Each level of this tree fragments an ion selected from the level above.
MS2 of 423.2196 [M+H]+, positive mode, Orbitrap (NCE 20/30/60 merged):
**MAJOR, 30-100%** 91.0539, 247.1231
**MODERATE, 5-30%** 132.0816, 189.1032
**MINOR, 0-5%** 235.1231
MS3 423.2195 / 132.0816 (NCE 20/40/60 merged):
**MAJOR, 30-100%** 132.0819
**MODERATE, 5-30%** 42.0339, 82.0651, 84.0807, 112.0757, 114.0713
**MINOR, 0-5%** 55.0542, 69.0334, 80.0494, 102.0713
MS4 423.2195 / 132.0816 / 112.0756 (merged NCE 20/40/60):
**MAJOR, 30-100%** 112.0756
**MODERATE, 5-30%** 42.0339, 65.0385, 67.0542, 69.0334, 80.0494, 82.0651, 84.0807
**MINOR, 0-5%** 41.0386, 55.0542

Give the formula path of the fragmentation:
C24H28FN4O2+, minus C18H17N3O gives C6H11FNO+, minus FH gives C6H10NO+
1. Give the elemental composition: C24H27FN4O2
2. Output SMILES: O=C(CN1CCC(F)(CO)C1)NCc1cn(Cc2ccccc2)nc1-c1ccccc1
